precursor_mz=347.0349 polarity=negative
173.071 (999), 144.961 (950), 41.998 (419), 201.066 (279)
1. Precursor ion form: [M-H]-
2. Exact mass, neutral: 348.0432
3. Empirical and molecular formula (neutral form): C17H14Cl2N2O2
4. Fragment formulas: 201.066 C11H9N2O2-, 173.071 C10H9N2O-, 144.961 C6H3Cl2-, 41.998 CNO-
5. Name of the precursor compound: 3,4-dichloro-N-[4-(2-oxo-1-pyrrolidinyl)phenyl]benzamide
6. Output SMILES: O=C(Nc1ccc(N2CCCC2=O)cc1)c1ccc(Cl)c(Cl)c1
7. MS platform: Orbitrap ID-X
8. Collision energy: 60% (normalized)
